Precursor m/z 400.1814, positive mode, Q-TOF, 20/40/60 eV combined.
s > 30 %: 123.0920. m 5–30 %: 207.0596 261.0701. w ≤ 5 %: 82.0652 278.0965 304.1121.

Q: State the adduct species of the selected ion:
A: [M+H]+
Q: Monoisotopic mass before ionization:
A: 399.1729
Q: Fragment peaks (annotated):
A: 278.0965 C13H16N3O2S+, 261.0701 C13H13N2O2S+, 207.0596 C10H11N2OS+, 123.0920 C7H11N2+
Q: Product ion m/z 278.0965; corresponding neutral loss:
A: C7H10N2
Q: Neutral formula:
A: C20H25N5O2S
Q: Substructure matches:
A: amide, thiophene, pyrazole, pyrimidine
Q: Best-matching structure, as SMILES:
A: Cc1nn(C)cc1C(C)NC(=O)CCn1cnc2sc3c(c2c1=O)CCCC3
